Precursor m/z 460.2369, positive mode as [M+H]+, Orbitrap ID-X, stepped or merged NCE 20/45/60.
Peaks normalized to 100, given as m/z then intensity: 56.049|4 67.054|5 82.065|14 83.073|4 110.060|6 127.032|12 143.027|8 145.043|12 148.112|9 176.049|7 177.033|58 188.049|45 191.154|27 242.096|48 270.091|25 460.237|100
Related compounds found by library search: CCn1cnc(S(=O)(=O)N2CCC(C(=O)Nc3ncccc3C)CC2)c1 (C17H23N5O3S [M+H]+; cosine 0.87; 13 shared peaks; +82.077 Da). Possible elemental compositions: C23H33N5O3S (-1.7 ppm), C21H27F2N9O (-2.3 ppm), C24H39Cl2NO3 (-2.3 ppm), C18H36F3N5OS2 (-3.7 ppm); 64 CHNOPSFCl formulas within 5 ppm. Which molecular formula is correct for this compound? C23H33N5O3S. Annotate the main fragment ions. 270.091 C11H16N3O3S+; 242.096 C10H16N3O2S+; 191.154 C12H19N2+; 188.049 C6H10N3O2S+; 82.065 C5H8N+. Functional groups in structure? amide; aniline nitrogen; sulfonamide; benzene ring; piperidine; piperazine; imidazole. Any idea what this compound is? 1-(2,5-DIMETHYLPHENYL)-4-{1-[(1-ETHYL-1H-IMIDAZOL-4-YL)SULFONYL]PIPERIDINE-4-CARBONYL}PIPERAZINE. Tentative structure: CCn1cnc(S(=O)(=O)N2CCC(C(=O)N3CCN(c4cc(C)ccc4C)CC3)CC2)c1.
